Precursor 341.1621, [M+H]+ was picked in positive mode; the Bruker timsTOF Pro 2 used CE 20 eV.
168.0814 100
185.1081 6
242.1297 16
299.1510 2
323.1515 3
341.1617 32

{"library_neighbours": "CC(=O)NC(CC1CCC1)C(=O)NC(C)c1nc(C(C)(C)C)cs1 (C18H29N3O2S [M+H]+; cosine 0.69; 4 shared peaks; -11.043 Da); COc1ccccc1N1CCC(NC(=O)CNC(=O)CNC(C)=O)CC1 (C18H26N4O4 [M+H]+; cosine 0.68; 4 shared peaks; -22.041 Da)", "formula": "C18H20N4O3", "precursor_ion": "C18H21N4O3+", "fragments": "242.1297 C14H16N3O+, 185.1081 C12H13N2+, 168.0814 C12H10N+", "groups": "amide; benzene ring; pyridine", "smiles": "CC(=O)NCC(=O)NCC(=O)NC(c1ccccc1)c1ccccn1"}
